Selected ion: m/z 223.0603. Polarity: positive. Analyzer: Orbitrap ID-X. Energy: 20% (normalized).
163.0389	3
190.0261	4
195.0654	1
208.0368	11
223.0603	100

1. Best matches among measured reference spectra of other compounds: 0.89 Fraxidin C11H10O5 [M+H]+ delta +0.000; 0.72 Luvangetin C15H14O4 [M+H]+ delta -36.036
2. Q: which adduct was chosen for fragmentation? [M+H]+
3. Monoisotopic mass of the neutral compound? 222.0528
4. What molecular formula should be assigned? C11H10O5
5. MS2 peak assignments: 208.0368 C10H8O5+, 190.0261 C10H6O4+
6. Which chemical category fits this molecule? Coumarins and derivatives / Hydroxycoumarins
7. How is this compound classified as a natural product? Shikimates and Phenylpropanoids > Coumarins
8. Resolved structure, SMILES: COc1cc2ccc(=O)oc2c(OC)c1O
9. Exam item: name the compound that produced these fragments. Isofraxidin
10. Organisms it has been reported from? Eleutherococcus senticosus, Artemisia minor, Artemisia annua, Toona ciliata and 24 more
